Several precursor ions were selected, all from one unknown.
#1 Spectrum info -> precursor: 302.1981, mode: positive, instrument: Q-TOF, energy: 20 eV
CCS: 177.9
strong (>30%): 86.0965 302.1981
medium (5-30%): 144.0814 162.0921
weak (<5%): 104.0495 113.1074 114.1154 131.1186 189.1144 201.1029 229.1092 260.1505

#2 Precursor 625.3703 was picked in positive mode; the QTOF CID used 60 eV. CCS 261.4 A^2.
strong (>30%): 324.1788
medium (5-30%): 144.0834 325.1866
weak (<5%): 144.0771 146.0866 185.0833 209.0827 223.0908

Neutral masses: 301.1908 from 302.1981 as [M+H]+, 301.1905 from 625.3703 as [2M+Na]+.
1. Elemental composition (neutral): C16H23N5O
2. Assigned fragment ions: from the [M+H]+ precursor, 229.1092 C12H13N4O+, 189.1144 C10H13N4+, 131.1186 C6H15N2O+, 113.1074 C6H13N2+, 86.0965 C5H12N+
3. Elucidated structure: CC(NC(=O)CN(C)C(C)C)c1cn(-c2ccccc2)nn1
4. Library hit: 2-[methyl(propan-2-yl)amino]-N-[1-(1-phenyl-1H-1,2,3-triazol-4-yl)ethyl]acetamide
